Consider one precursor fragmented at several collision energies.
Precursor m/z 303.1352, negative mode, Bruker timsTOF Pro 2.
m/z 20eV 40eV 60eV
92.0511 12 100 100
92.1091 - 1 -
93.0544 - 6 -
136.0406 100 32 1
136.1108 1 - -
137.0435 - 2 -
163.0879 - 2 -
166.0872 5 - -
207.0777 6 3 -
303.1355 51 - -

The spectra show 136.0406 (C7H6NO2-) as the strongest signal at low energy, with 92.0511 (C6H6N-) taking its place at high energy.
ADDUCT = [M-H]-
FRAGMENTS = 136.0406 C7H6NO2-; 92.0511 C6H6N-
FORMULA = C16H20N2O4
SMILES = CC(NC(=O)C1CCCC1)C(=O)Nc1ccc(C(=O)O)cc1
